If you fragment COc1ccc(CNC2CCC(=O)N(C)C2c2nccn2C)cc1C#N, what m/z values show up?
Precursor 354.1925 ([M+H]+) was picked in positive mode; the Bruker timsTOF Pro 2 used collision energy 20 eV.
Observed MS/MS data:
```
83.0605 (13.9)
126.1028 (3.0)
146.0604 (39.0)
192.1131 (4.9)
228.1132 (2.1)
272.1388 (3.1)
323.1503 (100.0)
354.1925 (16.3)
```
